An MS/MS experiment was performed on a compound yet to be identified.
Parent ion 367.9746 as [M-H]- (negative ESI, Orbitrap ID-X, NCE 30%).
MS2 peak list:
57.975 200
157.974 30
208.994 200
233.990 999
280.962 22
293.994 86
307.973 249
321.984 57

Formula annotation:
C14H12ClN3OS3
What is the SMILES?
C(SC1=NCCS1)C(=O)Nc1nc(-c2ccc(Cl)cc2)cs1
